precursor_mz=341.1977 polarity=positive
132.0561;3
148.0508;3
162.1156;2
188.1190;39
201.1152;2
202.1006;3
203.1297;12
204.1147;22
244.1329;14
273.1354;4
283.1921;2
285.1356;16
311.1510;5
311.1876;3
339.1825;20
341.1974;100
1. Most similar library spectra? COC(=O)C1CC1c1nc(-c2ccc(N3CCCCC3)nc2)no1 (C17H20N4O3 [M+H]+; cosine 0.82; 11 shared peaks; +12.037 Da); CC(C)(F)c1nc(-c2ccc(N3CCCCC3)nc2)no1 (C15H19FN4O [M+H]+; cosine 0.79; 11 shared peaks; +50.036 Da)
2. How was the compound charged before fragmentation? [M+H]+
3. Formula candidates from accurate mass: C13H30Cl2N6 (-1.4 ppm), C19H24N4O2 (+1.5 ppm), C16H30F2O3S (+6.0 ppm), C17H34Cl2O2 (-9.3 ppm), C15H20N10 (+9.4 ppm); 39 CHNOPSFCl formulas within 10 ppm
4. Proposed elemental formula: C19H24N4O2
5. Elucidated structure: c1cc(N2CCCCC2)ncc1-c1noc(C2CC23CCOCC3)n1
6. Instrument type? Bruker timsTOF Pro 2
7. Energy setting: 40 eV
8. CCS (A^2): 193.7
